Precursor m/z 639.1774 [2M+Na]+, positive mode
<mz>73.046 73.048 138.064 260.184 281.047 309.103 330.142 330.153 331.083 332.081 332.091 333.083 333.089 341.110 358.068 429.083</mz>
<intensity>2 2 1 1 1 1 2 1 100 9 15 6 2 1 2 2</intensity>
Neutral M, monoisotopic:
308.0943
Formula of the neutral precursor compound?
C13H16N4O3S
What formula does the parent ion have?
C26H32N8NaO6S2+
Can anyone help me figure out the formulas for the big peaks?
331.083 C13H16N4NaO3S+
Structure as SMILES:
Cc1ccccc1S(=O)(=O)NC1CCOC1c1ncn[nH]1
Instrument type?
Bruker timsTOF Pro 2
Collision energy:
stepped 20/40/60 eV
CCS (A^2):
234.2
